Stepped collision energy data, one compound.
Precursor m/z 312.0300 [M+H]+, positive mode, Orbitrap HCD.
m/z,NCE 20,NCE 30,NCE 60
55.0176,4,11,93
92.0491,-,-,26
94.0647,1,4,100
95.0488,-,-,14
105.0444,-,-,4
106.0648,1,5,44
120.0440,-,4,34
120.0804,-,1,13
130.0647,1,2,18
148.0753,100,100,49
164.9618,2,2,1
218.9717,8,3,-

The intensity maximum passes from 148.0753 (C9H10NO+) at low energy to 94.0647 (C6H8N+) at high energy.
Fragments: 148.0753 C9H10NO+; 130.0647 C9H8N+; 120.0804 C8H10N+; 120.0440 C7H6NO+; 106.0648 C7H8N+; 94.0647 C6H8N+; 92.0491 C6H6N+; 55.0176 C3H3O+
Formula: C12H13N3OS3
Smiles: CSc1nsc(SCCC(=O)Nc2ccccc2)n1
